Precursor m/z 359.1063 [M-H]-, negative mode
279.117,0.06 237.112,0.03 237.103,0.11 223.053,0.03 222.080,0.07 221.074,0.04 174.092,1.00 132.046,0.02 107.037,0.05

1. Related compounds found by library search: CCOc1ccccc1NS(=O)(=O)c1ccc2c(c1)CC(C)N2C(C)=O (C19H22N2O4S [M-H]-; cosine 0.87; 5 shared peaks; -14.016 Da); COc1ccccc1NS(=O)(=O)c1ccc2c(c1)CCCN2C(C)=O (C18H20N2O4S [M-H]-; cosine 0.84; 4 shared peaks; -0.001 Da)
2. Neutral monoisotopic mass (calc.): 360.1144
3. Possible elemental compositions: C19H13FN6O (+0.2 ppm), C12H23Cl2FN4O3 (+1.3 ppm), C18H20N2O4S (-2.2 ppm), C18H20ClF3O2 (+8.8 ppm); 109 CHNOPSFCl formulas within 10 ppm
4. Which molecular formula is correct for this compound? C18H20N2O4S
5. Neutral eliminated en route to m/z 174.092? C7H7NO3S
6. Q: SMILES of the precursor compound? COc1ccccc1NS(=O)(=O)c1ccc2c(c1)CC(C)N2C(C)=O
7. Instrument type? Bruker timsTOF Pro 2
8. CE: 60 eV
9. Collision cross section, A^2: 186.5
